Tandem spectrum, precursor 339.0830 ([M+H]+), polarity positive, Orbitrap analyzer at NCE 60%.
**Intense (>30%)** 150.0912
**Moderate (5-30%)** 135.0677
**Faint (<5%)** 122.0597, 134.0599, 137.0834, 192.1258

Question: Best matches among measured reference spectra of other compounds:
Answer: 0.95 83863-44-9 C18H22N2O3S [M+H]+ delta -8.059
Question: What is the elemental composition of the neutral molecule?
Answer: C15H18N2O3S2
Question: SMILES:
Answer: COc1ccccc1N1CCN(S(=O)(=O)c2cccs2)CC1
Question: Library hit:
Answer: 1-(2-Methoxy-phenyl)-4-(thiophene-2-sulfonyl)-piperazine
